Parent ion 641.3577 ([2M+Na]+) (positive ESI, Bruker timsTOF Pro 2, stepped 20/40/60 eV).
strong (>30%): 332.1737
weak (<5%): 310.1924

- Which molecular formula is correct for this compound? C19H23N3O
- Identify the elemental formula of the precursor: C38H46N6NaO2+
- Fragmentation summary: 332.1737 C19H23N3NaO+
